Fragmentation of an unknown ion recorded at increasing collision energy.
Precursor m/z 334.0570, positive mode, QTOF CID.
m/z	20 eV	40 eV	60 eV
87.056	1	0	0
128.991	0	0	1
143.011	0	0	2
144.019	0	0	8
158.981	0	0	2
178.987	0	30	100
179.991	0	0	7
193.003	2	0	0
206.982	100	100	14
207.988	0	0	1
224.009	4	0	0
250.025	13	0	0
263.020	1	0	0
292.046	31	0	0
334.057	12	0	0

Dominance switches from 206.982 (C8H3ClF3O+) to 178.987 (C7H3ClF3+) across the collision energy range.
1. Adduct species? [M+H]+
2. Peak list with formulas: 292.046 C11H10ClF3N3O+; 250.025 C10H8ClF3NO+; 206.982 C8H3ClF3O+; 178.987 C7H3ClF3+
3. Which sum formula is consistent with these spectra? C13H11ClF3N3O2
4. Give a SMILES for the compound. Cc1nc(CN(C)C(=O)c2cc(Cl)cc(C(F)(F)F)c2)no1
